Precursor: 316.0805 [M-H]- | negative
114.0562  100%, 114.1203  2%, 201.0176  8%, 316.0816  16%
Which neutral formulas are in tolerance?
C14H14F3NO4 (+0.9 ppm), C16H15NO6 (-6.8 ppm), C12H22ClF2NS2 (+8.7 ppm), C10H10F3N7O2 (+9.4 ppm); 58 CHNOPSFCl formulas within 10 ppm
What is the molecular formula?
C14H14F3NO4
Note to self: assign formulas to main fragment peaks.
201.0176 C9H4F3O2-, 114.0562 C5H8NO2-
Identify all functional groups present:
carboxylic acid, amide, benzene ring, pyrrolidine, trifluoromethyl
Structure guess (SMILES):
O=C(O)C1CCCN1C(=O)Cc1cccc(OC(F)(F)F)c1
Instrument:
Bruker timsTOF Pro 2
Collision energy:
20 eV
CCS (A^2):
171.0
